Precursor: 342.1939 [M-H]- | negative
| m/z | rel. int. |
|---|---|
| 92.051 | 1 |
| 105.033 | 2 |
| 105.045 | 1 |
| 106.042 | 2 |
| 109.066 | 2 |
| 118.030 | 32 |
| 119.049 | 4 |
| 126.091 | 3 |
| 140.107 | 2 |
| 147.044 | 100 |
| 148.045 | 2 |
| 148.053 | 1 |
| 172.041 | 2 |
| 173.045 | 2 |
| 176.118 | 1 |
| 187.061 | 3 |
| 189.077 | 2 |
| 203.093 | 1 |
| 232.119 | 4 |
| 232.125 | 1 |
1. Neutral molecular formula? C18H25N5O2
2. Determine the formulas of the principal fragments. 232.119 C11H14N5O-; 187.061 C9H7N4O-; 126.091 C7H12NO-; 119.049 C8H7O-
3. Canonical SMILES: O=C(CC1CCCC1)N1CCN(Cc2cc(=O)n3nccc3[nH]2)CC1
4. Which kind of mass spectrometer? Bruker timsTOF Pro 2
5. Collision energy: 60 eV
6. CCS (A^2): 194.5
